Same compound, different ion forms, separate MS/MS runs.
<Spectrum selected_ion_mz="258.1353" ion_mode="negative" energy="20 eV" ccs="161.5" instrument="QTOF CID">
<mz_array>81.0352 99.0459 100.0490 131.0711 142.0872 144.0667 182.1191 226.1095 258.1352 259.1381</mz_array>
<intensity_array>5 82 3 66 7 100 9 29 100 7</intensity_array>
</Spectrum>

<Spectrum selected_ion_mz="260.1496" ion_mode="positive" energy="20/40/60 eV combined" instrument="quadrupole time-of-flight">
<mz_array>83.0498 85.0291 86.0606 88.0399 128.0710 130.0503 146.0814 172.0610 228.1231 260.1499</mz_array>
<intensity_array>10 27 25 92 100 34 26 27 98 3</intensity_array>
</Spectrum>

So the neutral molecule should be 259.1426 from 258.1353 as [M-H]-; 259.1423 from 260.1496 as [M+H]+.
Q: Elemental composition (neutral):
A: C12H21NO5
Q: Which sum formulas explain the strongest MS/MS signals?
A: from the [M+H]+ precursor, 228.1231 C11H18NO4+; 130.0503 C5H8NO3+; 128.0710 C6H10NO2+; 88.0399 C3H6NO2+; 85.0291 C4H5O2+
Q: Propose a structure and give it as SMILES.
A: C(C(=O)N1CCOC(CC(=O)O)C1)C(C)(C)OC
